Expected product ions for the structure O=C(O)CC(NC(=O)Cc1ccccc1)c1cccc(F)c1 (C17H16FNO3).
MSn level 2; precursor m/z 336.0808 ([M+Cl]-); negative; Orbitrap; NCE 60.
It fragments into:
182.061	51
165.035	4
136.056	9
121.045	100
59.013	7	C2H3O2-
41.998	28	CNO-
